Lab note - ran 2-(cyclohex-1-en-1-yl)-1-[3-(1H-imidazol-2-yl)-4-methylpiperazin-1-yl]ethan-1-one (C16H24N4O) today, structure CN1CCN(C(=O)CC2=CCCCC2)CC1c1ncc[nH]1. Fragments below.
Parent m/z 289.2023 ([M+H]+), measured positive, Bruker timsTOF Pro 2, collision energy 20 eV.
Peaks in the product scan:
strong (>30%): 221.166 [C13H21N2O+] 289.203 [C16H25N4O+]
medium (5-30%): 99.092 [C5H11N2+] 167.130 [C8H15N4+]
weak (<5%): 69.045 [C3H5N2+] 123.081 [C8H11O+]
